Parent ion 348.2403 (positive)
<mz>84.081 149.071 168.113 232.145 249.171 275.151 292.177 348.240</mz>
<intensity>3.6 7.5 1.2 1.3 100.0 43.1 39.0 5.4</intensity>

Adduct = [M+H]+
Candidate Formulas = C18H29N5O2 (+2.6 ppm), C18H37NOS2 (+3.9 ppm), C16H28F3N5 (+9.6 ppm); 13 CHNOPSFCl formulas within 10 ppm
Formula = C18H29N5O2
Fragments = 292.177 C14H22N5O2+; 275.151 C14H19N4O2+; 249.171 C13H21N4O+
Groups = amide, urea, piperidine, pyrimidine
Smiles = CC(C)c1ncncc1C(=O)NC1CCN(C(=O)NC(C)(C)C)CC1
Name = N-[1-(tert-butylcarbamoyl)piperidin-4-yl]-4-(propan-2-yl)pyrimidine-5-carboxamide
Instrument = Bruker timsTOF Pro 2
Collision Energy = 20 eV
Ccs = 188.9
